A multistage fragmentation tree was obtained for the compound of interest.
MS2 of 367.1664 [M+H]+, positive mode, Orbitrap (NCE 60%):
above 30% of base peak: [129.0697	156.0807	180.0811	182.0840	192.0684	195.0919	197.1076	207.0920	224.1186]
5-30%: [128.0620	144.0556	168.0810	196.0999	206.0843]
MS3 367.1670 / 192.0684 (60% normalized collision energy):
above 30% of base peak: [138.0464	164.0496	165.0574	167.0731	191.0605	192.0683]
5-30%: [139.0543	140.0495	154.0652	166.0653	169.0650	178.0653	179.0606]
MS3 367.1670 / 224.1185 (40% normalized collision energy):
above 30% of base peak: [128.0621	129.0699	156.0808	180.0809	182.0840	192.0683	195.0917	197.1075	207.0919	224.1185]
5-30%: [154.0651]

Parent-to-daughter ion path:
C22H19N6+, minus C8H5N3 gives C14H14N3+
Determine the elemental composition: C22H18N6. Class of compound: Benzene and substituted derivatives / Benzonitriles. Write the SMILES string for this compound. Cc1cc(C=CC#N)cc(C)c1Nc1ccnc(Nc2ccc(C#N)cc2)n1. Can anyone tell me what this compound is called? Rilpivirine.
